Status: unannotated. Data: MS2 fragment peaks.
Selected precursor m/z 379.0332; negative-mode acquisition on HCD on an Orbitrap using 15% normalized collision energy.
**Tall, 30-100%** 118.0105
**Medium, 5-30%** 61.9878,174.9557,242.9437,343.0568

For [M+Cl]- the neutral molecule weighs 379.0332 - 34.9694 = 344.0638.
Formula: C14H14F2N2O4S, -1.3 ppm, RDBE 8 (one of 60 candidates at 5 ppm).
Main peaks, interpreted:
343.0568 C14H13F2N2O4S-, loss of hydrogen chloride (ClH)
118.0105 C4H2F2NO-, loss of C10H12ClNO3S
Assign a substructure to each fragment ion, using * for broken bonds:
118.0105 *c1cc(C(F)F)on1
These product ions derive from O=S(=O)(NCc1cc(C(F)F)on1)c1ccc2c(c1)CCCO2, molecular formula C14H14F2N2O4S.
